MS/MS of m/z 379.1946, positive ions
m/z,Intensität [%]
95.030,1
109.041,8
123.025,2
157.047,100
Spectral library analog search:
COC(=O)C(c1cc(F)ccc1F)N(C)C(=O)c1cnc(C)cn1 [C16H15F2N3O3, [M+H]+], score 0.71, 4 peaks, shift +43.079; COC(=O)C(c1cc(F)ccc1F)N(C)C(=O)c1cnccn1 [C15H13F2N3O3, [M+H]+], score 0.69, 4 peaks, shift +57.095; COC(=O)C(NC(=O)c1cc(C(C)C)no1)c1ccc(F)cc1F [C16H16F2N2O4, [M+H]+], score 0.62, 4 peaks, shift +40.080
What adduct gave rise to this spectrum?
[M+H]+
Neutral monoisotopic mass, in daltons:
378.1867
Candidate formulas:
C20H28FN2O2P (+0.2 ppm), C16H25F3N4O3 (-1.5 ppm), C19H24F2N4O2 (+1.6 ppm), C22H23FN4O (+4.6 ppm); 71 CHNOPSFCl formulas within 10 ppm
Candidate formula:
C19H24F2N4O2
Write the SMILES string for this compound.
Fc1cc(CN2CCC(CNC(=O)c3cnn(C)c3)CC2)cc(F)c1OC
Instrument:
Bruker timsTOF Pro 2
CE:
40 eV
Collision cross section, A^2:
189.3
